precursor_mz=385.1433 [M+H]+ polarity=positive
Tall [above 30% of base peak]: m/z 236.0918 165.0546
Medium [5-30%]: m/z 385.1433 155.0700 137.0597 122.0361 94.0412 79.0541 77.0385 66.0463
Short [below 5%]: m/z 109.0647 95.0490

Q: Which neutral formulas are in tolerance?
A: C17H24N2O6S (+1.3 ppm), C19H21N4O3P (+2.3 ppm), C11H22F5N4O3P (+2.7 ppm); 63 CHNOPSFCl formulas within 5 ppm
Q: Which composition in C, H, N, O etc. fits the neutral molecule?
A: C17H24N2O6S
Q: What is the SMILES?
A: COc1ccc(C(=O)NCCC(=O)NC(CCSC)C(=O)O)cc1OC
Q: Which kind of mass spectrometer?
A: Orbitrap ID-X, MSn scans merged into one pseudo-MS2
Q: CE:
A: stepped or merged NCE 15/20/40/60
